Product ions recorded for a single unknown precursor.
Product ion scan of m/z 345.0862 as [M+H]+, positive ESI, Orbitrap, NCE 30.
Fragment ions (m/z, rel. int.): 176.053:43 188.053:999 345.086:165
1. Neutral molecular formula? C18H14F2N2OS
2. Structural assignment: Cc1csc(-c2ccc(CNC(=O)c3cc(F)cc(F)c3)cc2)n1
3. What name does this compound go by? 3,5-DIFLUORO-N-{[4-(4-METHYL-1,3-THIAZOL-2-YL)PHENYL]METHYL}BENZAMIDE
